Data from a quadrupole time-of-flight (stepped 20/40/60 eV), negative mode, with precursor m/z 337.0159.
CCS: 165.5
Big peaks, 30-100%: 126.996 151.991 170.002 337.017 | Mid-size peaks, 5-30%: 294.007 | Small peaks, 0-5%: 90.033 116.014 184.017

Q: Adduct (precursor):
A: [M-H]-
Q: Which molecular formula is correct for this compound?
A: C15H12Cl2N2O3
Q: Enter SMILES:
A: NC(=O)CNC(=O)c1c(Cl)cccc1Oc1ccccc1Cl
